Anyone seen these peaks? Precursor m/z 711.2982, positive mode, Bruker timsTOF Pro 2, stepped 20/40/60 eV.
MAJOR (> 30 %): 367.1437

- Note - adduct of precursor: [2M+Na]+
- What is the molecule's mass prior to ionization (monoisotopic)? 344.1536
- Candidate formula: C19H21FN2O3
- What's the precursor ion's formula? C38H42F2N4NaO6+
